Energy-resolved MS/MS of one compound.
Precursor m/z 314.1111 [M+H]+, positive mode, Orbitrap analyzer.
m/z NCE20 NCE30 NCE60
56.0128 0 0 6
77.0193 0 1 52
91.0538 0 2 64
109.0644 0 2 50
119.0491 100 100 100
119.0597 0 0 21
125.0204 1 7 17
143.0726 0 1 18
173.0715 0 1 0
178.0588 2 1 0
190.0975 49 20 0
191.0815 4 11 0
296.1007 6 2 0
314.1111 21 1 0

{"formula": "C14H14F3N3O2", "smiles": "Cc1cccc(-c2nc(CNC(=O)CCC(F)(F)F)no2)c1"}
